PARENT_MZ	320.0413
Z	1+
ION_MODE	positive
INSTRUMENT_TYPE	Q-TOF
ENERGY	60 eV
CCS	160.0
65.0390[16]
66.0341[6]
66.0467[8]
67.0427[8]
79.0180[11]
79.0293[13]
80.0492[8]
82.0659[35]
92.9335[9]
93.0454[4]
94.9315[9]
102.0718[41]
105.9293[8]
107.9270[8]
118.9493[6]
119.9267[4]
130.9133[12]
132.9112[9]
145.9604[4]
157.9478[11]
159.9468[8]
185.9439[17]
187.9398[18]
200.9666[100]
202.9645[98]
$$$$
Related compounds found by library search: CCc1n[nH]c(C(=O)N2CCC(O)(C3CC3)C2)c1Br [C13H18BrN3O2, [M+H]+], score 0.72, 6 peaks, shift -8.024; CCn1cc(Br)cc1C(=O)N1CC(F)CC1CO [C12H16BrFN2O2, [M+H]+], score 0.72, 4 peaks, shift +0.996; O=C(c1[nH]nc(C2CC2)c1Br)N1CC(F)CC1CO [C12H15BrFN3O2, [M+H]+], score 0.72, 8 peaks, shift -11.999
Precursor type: [M+H]+
Based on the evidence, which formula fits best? C11H15BrFN3O2
SMILES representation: FC1CC(CO)N(C(=O)c2[nH]nc(CC)c2Br)C1
